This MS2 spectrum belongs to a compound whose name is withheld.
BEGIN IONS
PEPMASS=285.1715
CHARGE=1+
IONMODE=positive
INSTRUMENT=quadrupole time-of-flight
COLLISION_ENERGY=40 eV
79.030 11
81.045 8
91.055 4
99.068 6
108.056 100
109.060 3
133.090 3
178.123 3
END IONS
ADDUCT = [M+H]+
NEUTRAL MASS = 284.1637
PRECURSOR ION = C16H21N4O+
FRAGMENTS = 108.056 C5H6N3+; 91.055 C7H7+; 81.045 C4H5N2+; 79.030 C4H3N2+
DIAGNOSTIC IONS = 91.055 = benzyl/tropylium
FORMULA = C16H20N4O
RDBE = 9
GROUPS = tertiary amine, aniline nitrogen, benzene ring, morpholine
SMILES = CN1CCOC(CNc2cnccn2)C1c1ccccc1
